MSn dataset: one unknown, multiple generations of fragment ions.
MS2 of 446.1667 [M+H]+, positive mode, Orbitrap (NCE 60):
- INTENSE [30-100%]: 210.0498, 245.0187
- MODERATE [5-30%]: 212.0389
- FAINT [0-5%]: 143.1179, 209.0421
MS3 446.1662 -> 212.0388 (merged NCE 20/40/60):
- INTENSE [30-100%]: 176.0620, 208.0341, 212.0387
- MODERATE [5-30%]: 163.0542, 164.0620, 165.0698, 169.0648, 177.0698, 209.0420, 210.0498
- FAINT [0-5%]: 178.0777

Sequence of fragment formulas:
C23H29ClN3O2S+ -(C9H20N3O2S)-> C14H9Cl+
{"formula": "C23H28ClN3O2S", "smiles": "NC(=O)CCN1CCN(CCOC2Cc3cc(Cl)ccc3Sc3ccccc32)CC1"}
